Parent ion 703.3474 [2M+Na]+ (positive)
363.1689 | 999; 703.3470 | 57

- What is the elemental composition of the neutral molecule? C20H24N2O3
- For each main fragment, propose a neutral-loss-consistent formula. 363.1689 C20H24N2NaO3+
- MS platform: Bruker timsTOF Pro 2
- Energy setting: 20 eV
- CCS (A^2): 270.9
